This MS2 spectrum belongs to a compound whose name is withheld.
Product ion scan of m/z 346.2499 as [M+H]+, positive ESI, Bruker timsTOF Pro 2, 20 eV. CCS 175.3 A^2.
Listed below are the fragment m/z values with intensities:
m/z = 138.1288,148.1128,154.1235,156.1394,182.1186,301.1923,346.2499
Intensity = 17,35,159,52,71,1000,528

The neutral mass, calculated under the [M+H]+ assumption, is 346.2499 - 1.0073 = 345.2426 Da.
Searched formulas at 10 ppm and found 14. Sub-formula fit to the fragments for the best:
C17H32FN3O3 -0.4 ppm, 97%
C13H31N9S +0.9 ppm, 84%
C20H31N3O2 +2.9 ppm, 100%
C13H28FN9O +7.4 ppm, 95%
Highest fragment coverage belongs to C20H31N3O2, which deviates by +2.9 ppm and has RDBE 7.
Explained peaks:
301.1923 C18H25N2O2+, loss of dimethylamine or ethylamine (C2H7N)
182.1186 C10H16NO2+, loss of C10H16N2
156.1394 C9H18NO+, loss of C11H14N2O
154.1235 C9H16NO+, loss of C11H16N2O
148.1128 C10H14N+, loss of C10H18N2O2
Q: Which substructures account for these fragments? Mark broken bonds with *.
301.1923 *Cc1ccc(CNC(=O)N2CCC(C3CCCO3)CC2)cc1
182.1186 *C(=O)N1CCC(C2CCCO2)CC1
156.1394 *N1CCC(C2CCCO2)CC1
154.1235 *N1CCC(C2CCCO2)CC1
These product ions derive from CN(C)Cc1ccc(CNC(=O)N2CCC(C3CCCO3)CC2)cc1, molecular formula C20H31N3O2.
